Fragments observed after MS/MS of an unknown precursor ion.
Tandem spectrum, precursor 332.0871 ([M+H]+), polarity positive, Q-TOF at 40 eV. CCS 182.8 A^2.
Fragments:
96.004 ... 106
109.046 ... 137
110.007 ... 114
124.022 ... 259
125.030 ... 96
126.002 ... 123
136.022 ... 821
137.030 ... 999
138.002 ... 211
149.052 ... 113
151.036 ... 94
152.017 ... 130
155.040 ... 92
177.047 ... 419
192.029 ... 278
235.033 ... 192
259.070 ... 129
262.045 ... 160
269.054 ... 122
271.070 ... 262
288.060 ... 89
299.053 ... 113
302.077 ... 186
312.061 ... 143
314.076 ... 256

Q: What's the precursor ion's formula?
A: C16H15FN3O2S+
Q: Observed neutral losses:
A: H2O (water) to 314.076; CH2O (formaldehyde) to 302.077
Q: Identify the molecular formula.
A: C16H14FN3O2S
Q: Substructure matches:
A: benzene ring; thiazole; aryl fluoride
Q: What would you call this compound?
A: 3-(4-fluoro-3-methylphenyl)-5-[2-(oxolan-2-yl)-1,3-thiazol-5-yl]-1,2,4-oxadiazole
Q: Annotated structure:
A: C1(c2ncc(-c3nc(-c4ccc(F)c(C)c4)no3)s2)CCCO1
